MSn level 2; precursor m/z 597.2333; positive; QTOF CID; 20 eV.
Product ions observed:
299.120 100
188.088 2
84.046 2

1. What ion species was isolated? [2M+H]+
2. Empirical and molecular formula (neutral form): C14H16F2N2O3
3. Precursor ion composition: C28H33F4N4O6+
4. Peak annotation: 299.120 C14H17F2N2O3+
5. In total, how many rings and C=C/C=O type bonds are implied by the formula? 7
6. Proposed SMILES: Cc1ccc(NC(=O)C2CCC(=O)N2)cc1OCC(F)F
7. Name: N-[3-(2,2-difluoroethoxy)-4-methylphenyl]-5-oxopyrrolidine-2-carboxamide
